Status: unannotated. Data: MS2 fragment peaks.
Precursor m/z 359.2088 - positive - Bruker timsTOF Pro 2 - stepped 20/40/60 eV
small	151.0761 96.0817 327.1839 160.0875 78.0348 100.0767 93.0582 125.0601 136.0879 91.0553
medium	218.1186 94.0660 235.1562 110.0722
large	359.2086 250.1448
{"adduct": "[M+H]+", "formula": "C19H26N4O3", "smiles": "COc1cccc(OCCN2CC(OC)CC2c2nc(C3CC3)n[nH]2)c1", "name": "3-cyclopropyl-5-[(2S,4R)-4-methoxy-1-[2-(3-methoxyphenoxy)ethyl]pyrrolidin-2-yl]-1H-1,2,4-triazole"}
